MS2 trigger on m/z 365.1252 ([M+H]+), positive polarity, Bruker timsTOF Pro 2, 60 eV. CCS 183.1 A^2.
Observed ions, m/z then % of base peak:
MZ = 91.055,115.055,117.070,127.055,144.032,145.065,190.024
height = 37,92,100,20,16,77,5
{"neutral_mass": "364.1172", "formula": "C19H16N4O4", "fragments": "145.065 C10H9O+; 127.055 C10H7+; 117.070 C9H9+; 115.055 C9H7+; 91.055 C7H7+", "smiles": "CC(c1cc2ccccc2o1)N(C)C(=O)c1n[nH]c2ccc([N+](=O)[O-])cc12"}
